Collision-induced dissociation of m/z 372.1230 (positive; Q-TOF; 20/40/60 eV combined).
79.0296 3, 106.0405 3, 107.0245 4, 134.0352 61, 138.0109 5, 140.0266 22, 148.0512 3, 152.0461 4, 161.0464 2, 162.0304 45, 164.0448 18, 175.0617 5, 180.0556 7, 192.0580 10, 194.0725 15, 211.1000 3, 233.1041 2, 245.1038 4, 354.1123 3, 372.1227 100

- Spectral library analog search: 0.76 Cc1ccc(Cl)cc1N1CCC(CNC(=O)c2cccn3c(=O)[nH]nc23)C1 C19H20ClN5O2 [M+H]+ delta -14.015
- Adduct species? [M+H]+
- Neutral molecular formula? C18H18ClN5O2
- In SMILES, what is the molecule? O=C(NCC1CCN(c2ccccc2Cl)C1)c1ccc2[nH]c(=O)[nH]c2n1
